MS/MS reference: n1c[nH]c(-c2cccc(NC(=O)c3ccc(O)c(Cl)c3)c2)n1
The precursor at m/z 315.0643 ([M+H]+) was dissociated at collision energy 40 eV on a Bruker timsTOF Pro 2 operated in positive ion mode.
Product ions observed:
[99.000,7] C5H4Cl+, [119.061,2], [126.996,10] C6H4ClO+, [134.073,5], [144.056,4] C8H6N3+, [154.990,100] C7H4ClO2+, [159.067,3] C8H7N4+, [161.083,25] C8H9N4+
CCS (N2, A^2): 181.5
